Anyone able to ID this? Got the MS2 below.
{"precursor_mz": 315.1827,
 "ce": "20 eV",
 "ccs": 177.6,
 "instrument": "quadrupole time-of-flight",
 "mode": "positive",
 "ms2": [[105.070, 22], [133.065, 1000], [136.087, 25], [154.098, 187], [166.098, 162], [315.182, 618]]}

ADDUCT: [M+H]+
FORMULA: C17H22N4O2
SMILES: Cc1ccc(C(=O)NCC2CCOC2c2nnc(C)[nH]2)c(C)c1
